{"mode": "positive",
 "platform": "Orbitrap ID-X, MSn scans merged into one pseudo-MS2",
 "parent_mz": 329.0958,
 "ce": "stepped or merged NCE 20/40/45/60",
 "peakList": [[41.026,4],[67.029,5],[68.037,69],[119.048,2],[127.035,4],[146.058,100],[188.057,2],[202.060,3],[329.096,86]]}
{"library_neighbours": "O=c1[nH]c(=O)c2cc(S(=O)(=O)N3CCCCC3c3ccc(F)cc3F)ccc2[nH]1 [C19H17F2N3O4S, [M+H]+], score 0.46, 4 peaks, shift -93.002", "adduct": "[M+H]+", "formula": "C15H10F2N6O", "fragments": "127.035 C7H5F2+; 68.037 C3H4N2+; 67.029 C3H3N2+", "smiles": "O=c1n(Cc2ccc(F)c(F)c2)nc2c(-n3ccnc3)nccn12"}
